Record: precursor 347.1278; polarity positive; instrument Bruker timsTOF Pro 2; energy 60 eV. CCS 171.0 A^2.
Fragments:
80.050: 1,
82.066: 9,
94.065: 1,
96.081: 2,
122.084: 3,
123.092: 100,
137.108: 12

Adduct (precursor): [M+H]+
Write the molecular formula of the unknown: C17H19ClN4O2
Which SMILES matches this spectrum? Cc1c(CCc2nc(-c3cccc(Cl)c3OC)no2)c(C)nn1C
